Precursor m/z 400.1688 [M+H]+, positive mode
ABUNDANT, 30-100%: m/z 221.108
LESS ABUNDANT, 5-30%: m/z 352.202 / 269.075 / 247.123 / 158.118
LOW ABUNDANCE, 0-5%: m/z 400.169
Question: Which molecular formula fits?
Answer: C21H25N3O3S
Question: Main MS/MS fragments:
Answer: 352.202 C21H26N3O2+, 269.075 C15H13N2OS+, 221.108 C15H13N2+
Question: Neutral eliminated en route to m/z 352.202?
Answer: OS
Question: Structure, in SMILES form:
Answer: c1ccc2c(c1)[S+]([O-])c1ccccc1C(N1CCN(CCOCCO)CC1)=N2
Question: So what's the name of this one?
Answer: Quetiapine Sulfoxide
Question: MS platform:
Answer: Orbitrap ID-X
Question: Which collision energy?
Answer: NCE 30
